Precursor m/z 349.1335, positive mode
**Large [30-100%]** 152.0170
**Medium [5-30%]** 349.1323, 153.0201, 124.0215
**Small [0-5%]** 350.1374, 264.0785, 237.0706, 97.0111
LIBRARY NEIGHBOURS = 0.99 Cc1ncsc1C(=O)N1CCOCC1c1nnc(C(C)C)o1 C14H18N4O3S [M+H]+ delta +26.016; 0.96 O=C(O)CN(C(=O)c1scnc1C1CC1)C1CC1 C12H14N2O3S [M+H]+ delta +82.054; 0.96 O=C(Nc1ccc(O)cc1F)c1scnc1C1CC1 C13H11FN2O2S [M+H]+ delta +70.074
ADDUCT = [M+H]+
FORMULA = C16H20N4O3S
FRAGMENTS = 237.0706 C11H13N2O2S+, 152.0170 C7H6NOS+, 124.0215 C6H6NS+
SMILES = CC(C)c1nnc(C2COCCN2C(=O)c2scnc2C2CC2)o1
INSTRUMENT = Bruker timsTOF Pro 2
COLLISION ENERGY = 20 eV
CCS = 263.9
